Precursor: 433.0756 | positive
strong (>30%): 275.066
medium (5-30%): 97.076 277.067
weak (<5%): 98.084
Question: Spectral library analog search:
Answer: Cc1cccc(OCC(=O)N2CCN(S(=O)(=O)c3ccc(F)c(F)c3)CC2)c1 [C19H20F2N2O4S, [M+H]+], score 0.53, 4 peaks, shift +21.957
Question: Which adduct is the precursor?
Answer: [M+Na]+
Question: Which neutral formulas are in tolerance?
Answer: C11H24ClFN4O5S2 (+0.8 ppm), C17H16F2N4O4S (+0.8 ppm), C12H14N10O5S (-1.4 ppm), C14H29Cl2O5PS (+3.3 ppm), C14H14F4N4O6 (+3.5 ppm); 246 CHNOPSFCl formulas within 10 ppm
Question: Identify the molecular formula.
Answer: C17H16F2N4O4S
Question: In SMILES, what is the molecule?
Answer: O=S(=O)(c1cc(F)ccc1F)N1CCN(Cc2nc(-c3ccco3)no2)CC1
Question: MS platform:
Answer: Bruker timsTOF Pro 2
Question: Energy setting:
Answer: 40 eV
Question: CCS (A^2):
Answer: 189.1
